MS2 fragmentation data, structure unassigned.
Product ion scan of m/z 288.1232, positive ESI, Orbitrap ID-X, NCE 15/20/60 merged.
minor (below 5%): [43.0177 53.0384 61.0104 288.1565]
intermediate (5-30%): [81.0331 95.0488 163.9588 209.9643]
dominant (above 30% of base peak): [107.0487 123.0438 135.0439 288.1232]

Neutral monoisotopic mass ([M+H]+): 288.1232 - 1.0073 = 287.1159 Da
A 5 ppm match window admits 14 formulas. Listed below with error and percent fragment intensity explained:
C16H17NO4 +0.6 ppm, 89%
C9H17N7O2S -1.8 ppm, 90%
C13H18FNO5 -3.4 ppm, 89%
Coverage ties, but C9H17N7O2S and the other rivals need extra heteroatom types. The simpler C16H17NO4 is right (+0.6 ppm; RDBE 9).
Annotated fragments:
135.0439 C8H7O2+, loss of C8H11NO2
123.0438 C7H7O2+, loss of C9H11NO2
107.0487 C7H7O+, loss of C9H11NO3
95.0488 C6H7O+, loss of C10H11NO3
81.0331 C5H5O+, loss of C11H13NO3
53.0384 C4H5+, loss of C12H13NO4
43.0177 C2H3O+, loss of C14H15NO3
Possible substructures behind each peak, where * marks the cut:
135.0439 *Cc1ccc(C(=O)O)cc1
123.0438 *C(=O)c1cc(C)oc1C
107.0487 *C(=O)c1ccc(*)cc1
95.0488 *c1cc(C)oc1C
Spectrum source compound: Cc1cc(C(=O)N(C)Cc2ccc(C(=O)O)cc2)c(C)o1, C16H17NO4.
